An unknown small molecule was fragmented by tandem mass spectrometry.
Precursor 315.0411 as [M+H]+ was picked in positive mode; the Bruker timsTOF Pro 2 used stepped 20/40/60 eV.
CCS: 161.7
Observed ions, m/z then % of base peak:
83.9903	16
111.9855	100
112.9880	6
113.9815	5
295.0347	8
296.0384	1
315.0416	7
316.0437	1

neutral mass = 314.0337
precursor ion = C13H10F3N2O2S+
fragments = 295.0347 C13H9F2N2O2S+, 111.9855 C4H2NOS+, 83.9903 C3H2NS+
neutral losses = FH (hydrogen fluoride) to 295.0347
formula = C13H9F3N2O2S
rdbe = 9
groups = amide; benzene ring; thiazole; trifluoromethyl
smiles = O=C(c1cscn1)N1CCOc2ccc(C(F)(F)F)cc21
name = 4-(1,3-thiazole-4-carbonyl)-6-(trifluoromethyl)-3,4-dihydro-2H-1,4-benzoxazine
